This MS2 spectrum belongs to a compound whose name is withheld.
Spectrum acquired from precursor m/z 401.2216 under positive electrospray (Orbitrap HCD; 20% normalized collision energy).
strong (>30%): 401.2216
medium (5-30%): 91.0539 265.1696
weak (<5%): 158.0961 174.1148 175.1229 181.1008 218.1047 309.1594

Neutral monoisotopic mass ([M+H]+): 401.2216 - 1.0073 = 400.2143 Da
Mass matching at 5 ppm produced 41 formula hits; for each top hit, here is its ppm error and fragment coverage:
C16H26F2N8O2 -0.9 ppm, 98%
C26H28N2O2 -1.9 ppm, 100%
C17H30FN6O2P -2.2 ppm, 98%
C19H28N8S -3.6 ppm, 96%
C23H29FN2O3 -4.7 ppm, 100%
Parsimony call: C26H28N2O2 (-1.9 ppm, RDBE 14) beats C23H29FN2O3, which covers the fragments equally but needs more heteroatom kinds.
Working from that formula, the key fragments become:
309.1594 C19H21N2O2+, loss of toluene (C7H8)
265.1696 C18H21N2+, loss of C8H8O2
174.1148 C11H14N2+, loss of C15H15O2
91.0539 C7H7+, loss of C19H22N2O2; benzyl/tropylium
Structural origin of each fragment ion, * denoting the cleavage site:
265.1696 *C1CN(Cc2ccccc2)CCN1Cc1ccccc1
The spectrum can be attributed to Benzyl (R)-1,4-dibenzylpiperazine-2-carboxylate, C26H28N2O2, O=C(OCc1ccccc1)C1CN(Cc2ccccc2)CCN1Cc1ccccc1.
